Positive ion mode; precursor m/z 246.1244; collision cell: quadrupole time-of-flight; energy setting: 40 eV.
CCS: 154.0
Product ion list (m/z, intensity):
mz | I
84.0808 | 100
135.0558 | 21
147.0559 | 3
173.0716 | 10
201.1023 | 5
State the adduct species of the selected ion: [M+H]+. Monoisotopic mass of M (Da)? 245.1164. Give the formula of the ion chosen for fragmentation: C13H16N3O2+. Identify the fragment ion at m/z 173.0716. C10H9N2O+. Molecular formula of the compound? C13H15N3O2. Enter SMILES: O=C1NCCCCC1Nc1nc2ccccc2o1.
